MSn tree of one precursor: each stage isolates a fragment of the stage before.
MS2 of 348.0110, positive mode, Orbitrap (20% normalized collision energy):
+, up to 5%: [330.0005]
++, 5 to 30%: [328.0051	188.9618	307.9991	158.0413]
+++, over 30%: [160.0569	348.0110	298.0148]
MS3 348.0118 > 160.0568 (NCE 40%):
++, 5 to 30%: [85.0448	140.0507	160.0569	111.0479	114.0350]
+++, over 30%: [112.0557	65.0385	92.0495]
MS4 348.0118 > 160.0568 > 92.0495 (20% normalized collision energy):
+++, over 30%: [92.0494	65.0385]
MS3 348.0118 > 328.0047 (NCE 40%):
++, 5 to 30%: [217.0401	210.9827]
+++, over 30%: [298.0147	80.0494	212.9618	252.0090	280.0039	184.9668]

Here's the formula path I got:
C13H10Cl2F2N3O2+ -(C6H2Cl2N2O)-> C7H8F2NO+ -(CH2F2O)-> C6H6N+
C13H10Cl2F2N3O2+ -(FH)-> C13H9Cl2FN3O2+
1. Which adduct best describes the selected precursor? [M+H]+
2. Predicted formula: C13H9Cl2F2N3O2
3. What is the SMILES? O=C(Nc1ncc(Cl)cc1Cl)c1oc(C2CC2)nc1C(F)F
